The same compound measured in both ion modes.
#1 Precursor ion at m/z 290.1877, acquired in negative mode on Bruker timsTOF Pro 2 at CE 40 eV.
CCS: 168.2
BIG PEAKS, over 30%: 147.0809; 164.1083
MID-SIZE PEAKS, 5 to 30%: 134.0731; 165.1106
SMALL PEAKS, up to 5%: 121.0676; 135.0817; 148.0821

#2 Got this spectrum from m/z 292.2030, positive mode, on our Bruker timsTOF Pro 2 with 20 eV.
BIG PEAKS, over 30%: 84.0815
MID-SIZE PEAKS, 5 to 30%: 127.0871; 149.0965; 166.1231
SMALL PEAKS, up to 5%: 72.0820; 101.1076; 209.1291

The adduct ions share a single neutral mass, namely 291.1950 from 290.1877 as [M-H]-; 291.1957 from 292.2030 as [M+H]+.
Elemental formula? C16H25N3O2. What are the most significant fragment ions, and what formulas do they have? from the [M+H]+ precursor, 209.1291 C11H17N2O2+; 166.1231 C10H16NO+; 149.0965 C10H13O+; 127.0871 C6H11N2O+; 84.0815 C5H10N+. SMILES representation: Cc1cc(CCNC(=O)NCCC2(N)CC2)cc(C)c1O.
